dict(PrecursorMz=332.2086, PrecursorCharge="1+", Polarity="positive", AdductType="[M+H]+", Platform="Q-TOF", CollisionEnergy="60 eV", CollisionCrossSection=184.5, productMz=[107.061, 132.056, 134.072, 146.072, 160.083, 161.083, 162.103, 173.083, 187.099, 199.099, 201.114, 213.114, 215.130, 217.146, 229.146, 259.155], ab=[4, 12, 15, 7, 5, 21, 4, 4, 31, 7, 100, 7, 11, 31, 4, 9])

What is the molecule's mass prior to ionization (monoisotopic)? 331.2008. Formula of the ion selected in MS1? C17H26N5O2+. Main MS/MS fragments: 217.146 C12H17N4+; 215.130 C12H15N4+; 201.114 C11H13N4+; 187.099 C10H11N4+; 161.083 C8H9N4+. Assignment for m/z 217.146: C12H17N4+. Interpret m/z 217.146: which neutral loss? C5H9NO2. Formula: C17H25N5O2. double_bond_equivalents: 8. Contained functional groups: amide; aniline nitrogen; morpholine; pyrazole. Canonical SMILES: c1(C(C)(C)C)cc2c(N3CCOC(CNC(C)=O)C3)nccn2n1.
